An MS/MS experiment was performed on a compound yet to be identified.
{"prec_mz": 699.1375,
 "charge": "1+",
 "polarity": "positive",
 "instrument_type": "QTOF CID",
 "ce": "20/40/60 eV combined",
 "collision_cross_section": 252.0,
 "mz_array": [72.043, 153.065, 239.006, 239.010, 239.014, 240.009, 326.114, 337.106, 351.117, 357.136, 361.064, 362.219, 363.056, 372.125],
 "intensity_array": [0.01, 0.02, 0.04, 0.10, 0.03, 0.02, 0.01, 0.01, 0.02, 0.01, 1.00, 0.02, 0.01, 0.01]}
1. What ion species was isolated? [2M+Na]+
2. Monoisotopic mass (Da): 338.0737
3. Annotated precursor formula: C30H30F2N4NaO8S2+
4. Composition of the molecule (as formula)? C15H15FN2O4S
5. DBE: 9
6. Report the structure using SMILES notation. Cn1cc(S(=O)(=O)N2CCC2c2ccccc2F)cc1C(=O)O
7. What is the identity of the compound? 4-{[2-(2-fluorophenyl)azetidin-1-yl]sulfonyl}-1-methyl-1H-pyrrole-2-carboxylic acid
